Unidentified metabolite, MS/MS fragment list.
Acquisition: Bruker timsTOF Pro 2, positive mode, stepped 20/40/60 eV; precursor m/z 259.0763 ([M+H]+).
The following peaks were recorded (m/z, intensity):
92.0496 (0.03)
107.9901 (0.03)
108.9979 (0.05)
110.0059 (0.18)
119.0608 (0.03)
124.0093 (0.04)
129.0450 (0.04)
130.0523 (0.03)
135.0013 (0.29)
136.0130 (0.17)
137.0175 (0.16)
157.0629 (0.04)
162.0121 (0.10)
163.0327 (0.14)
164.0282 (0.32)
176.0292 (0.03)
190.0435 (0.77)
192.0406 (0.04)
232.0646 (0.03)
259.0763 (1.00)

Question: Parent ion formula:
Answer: C11H11N6S+
Question: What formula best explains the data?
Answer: C11H10N6S
Question: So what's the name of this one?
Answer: 1-(1-{thieno[2,3-d]pyrimidin-4-yl}azetidin-3-yl)-1H-1,2,4-triazole
Question: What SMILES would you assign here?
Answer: c1nc(N2CC(n3cncn3)C2)c2ccsc2n1
